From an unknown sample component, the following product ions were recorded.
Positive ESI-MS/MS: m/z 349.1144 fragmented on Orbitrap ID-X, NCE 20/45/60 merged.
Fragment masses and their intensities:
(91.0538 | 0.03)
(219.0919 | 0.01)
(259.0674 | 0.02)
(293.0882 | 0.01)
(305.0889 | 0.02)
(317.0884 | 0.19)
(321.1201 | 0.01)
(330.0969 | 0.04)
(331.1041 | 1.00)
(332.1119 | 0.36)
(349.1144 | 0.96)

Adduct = [M+H]+
Precursor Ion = C21H15F2N2O+
Fragments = 332.1119 C21H14F2N2+, 331.1041 C21H13F2N2+, 330.0969 C21H12F2N2+, 317.0884 C20H11F2N2+
Formula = C21H14F2N2O
Groups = benzene ring, pyridine, aryl fluoride
Name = p38 MAPK-IN-1
Smiles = Cc1ccccc1-c1c2nccc(-c3ccc(F)cc3F)c2cc[n+]1[O-]
